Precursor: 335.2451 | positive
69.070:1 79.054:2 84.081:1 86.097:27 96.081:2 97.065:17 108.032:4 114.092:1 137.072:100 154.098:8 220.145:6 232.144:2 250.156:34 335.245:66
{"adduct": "[M+H]+", "neutral_mass": "334.2369", "formula": "C18H30N4O2", "fragments": "250.156 C13H20N3O2+; 137.072 C7H9N2O+; 86.097 C5H12N+", "rdbe": "6", "smiles": "CCCc1cc(C(=O)NCC2(N3CCCCC3)CCOCC2)[nH]n1", "instrument": "Bruker timsTOF Pro 2", "collision_energy": "20/40/60 eV combined", "ccs": "185.6"}
